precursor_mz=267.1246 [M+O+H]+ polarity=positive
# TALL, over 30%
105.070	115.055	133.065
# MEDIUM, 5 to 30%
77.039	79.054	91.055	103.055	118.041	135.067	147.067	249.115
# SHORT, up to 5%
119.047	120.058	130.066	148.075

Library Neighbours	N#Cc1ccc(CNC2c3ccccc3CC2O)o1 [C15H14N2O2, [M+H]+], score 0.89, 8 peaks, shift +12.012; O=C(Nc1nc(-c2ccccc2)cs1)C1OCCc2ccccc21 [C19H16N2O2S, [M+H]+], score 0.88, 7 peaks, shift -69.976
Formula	C15H14N4
Diagnostic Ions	91.055 = benzyl/tropylium; 77.039 = phenyl
Name	2-{7H-pyrrolo[2,3-d]pyrimidin-4-yl}-1,2,3,4-tetrahydroisoquinoline
Smiles	c12cc[nH]c1ncnc2N1CCc2ccccc2C1
Instrument	Bruker timsTOF Pro 2
Collision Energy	40 eV
Ccs	156.1
